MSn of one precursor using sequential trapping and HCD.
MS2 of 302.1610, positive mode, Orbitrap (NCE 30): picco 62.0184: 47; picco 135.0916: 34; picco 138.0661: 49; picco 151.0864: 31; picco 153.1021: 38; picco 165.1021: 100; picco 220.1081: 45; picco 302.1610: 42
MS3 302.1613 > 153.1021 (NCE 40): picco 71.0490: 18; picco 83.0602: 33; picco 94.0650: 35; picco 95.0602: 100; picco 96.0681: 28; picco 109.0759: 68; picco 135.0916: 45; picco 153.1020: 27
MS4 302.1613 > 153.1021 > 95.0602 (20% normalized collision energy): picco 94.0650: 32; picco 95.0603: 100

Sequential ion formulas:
C15H20N5O2+ -(C7H7N3O)-> C8H13N2O+ -(C3H6O)-> C5H7N2+
ADDUCT	[M+H]+
FORMULA	C15H19N5O2
SMILES	Cc1nnccc1C(=O)NCC1(c2cnn(C)c2)CCCO1
